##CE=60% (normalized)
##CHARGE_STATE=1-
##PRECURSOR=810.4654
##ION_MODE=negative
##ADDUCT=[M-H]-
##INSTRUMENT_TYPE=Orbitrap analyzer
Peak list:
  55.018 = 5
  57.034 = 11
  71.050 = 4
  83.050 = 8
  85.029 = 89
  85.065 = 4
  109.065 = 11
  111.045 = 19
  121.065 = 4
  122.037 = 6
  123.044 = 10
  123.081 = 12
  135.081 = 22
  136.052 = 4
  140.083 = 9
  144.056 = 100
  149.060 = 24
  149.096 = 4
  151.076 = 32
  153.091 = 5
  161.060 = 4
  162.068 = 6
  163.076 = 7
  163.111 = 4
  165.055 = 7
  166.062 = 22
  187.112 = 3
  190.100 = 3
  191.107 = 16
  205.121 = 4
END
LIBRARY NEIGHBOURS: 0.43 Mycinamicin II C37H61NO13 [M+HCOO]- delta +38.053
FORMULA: C43H65N5O10
FRAGMENTS: 162.068 C8H8N3O-, 123.044 C7H7O2-, 111.045 C6H7O2-, 109.065 C7H9O-, 85.029 C4H5O2-, 83.050 C5H7O-, 57.034 C3H5O-, 55.018 C3H3O-
CLASS: Organooxygen compounds / Carbohydrates and carbohydrate conjugates
GROUPS: lactone, ketone, alcohol, methoxy, tertiary amine, carbamate, pyridine
SMILES: CCC1OC(=O)C(C)C(=O)C(C)C(OC2OC(C)CC(N(C)C)C2O)C(C)(OC)CC(C)C(=O)C(C)C2N(CCCCn3cnc(-c4cccnc4)c3)C(=O)OC12C
NAME: Telithromycin
